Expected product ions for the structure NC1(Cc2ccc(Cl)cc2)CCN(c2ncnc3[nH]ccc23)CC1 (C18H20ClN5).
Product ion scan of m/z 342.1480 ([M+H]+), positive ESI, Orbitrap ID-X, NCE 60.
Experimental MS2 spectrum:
147.066 100 C7H7N4+
201.114 16 C11H13N4+
118.040 6 C6H4N3+
125.015 4 C7H6Cl+
148.074 4 C7H8N4+
135.066 4 C6H7N4+
136.050 3
149.082 3 C7H9N4+
